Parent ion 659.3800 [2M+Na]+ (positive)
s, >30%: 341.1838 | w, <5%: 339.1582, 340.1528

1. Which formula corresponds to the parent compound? C18H26N2O3
2. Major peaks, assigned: 341.1838 C18H26N2NaO3+
3. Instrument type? Bruker timsTOF Pro 2
4. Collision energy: 20 eV
5. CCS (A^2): 257.9
